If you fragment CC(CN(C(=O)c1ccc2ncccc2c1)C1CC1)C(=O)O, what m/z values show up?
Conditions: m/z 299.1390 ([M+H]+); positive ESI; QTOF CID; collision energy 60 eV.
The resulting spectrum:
129.0580/100 C9H7N+ | 143.0736/11 | 102.0470/10 | 128.0503/10 C9H6N+ | 167.0742/9 | 142.0658/9 | 168.0814/8 | 169.0779/5 C11H9N2+ | 156.0814/3 | 197.0714/3 C12H9N2O+ | 154.0659/3 | 115.0548/3
CCS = 173.1
